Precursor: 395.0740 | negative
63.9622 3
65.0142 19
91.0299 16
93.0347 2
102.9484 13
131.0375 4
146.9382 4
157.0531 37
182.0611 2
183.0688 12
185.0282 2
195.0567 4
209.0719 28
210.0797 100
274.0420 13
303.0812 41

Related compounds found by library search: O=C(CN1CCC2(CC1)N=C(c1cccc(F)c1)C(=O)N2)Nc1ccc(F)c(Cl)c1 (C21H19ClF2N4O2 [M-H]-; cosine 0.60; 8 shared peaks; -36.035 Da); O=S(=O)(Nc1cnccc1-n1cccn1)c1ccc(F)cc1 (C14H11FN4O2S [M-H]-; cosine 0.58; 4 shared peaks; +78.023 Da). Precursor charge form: [M-H]-. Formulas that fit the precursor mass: C17H20N2O5S2 (-0.2 ppm), C25H14ClFN2 (-4.2 ppm), C9H19ClF2N6O5S (+4.7 ppm); 110 CHNOPSFCl formulas within 5 ppm. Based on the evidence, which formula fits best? C17H20N2O5S2. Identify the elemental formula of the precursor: C17H19N2O5S2-. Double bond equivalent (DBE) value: 9. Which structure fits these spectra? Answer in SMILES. O=S(=O)(Nc1cccc(N2CCCS2(=O)=O)c1)c1ccc(OCC)cc1. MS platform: Orbitrap ID-X. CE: NCE 60%.
